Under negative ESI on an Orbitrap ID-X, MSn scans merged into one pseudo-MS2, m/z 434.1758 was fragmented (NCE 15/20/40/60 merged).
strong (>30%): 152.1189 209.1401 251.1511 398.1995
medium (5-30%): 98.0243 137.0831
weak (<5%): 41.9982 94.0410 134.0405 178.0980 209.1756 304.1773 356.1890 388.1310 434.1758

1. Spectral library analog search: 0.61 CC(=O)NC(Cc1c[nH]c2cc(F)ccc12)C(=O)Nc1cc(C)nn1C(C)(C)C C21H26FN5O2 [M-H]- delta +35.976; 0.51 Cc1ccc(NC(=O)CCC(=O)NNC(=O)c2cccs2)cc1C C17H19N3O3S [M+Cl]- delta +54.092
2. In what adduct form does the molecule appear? [M+Cl]-
3. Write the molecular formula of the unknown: C21H26FN5O2
4. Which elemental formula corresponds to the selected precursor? C21H26ClFN5O2-
5. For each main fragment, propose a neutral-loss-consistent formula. 398.1995 C21H25FN5O2-; 251.1511 C12H19N4O2-; 209.1401 C10H17N4O-; 152.1189 C8H14N3-; 98.0243 C4H4NO2-
6. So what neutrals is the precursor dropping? ClH (hydrogen chloride) to 398.1995
7. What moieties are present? amide; benzene ring; indole; pyrazole; aryl fluoride
8. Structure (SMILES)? c1(CC(NC(C)=O)C(=O)Nc2cc(CC(C)(C)C)[nH]n2)c[nH]c2cc(F)ccc12
